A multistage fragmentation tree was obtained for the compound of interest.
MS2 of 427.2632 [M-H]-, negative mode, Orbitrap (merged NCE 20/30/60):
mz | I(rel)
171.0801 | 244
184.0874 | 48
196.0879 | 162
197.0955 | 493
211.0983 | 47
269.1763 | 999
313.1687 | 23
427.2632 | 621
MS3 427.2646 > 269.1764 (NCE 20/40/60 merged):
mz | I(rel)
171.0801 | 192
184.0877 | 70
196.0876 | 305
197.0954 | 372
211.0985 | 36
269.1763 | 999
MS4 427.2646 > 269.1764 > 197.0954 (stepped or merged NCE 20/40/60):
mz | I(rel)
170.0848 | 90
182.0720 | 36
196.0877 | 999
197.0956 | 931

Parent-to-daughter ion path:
C23H35N6S- -(C7H14N2S)-> C16H21N4- -(C4H10N)-> C12H11N3-
formula: C23H36N6S
class: Diazinanes / Piperazines
smiles: CCN(CC)CCNC(=S)Nc1ccc2nc(N3CCN(CC)CC3)cc(C)c2c1
name: D-I03
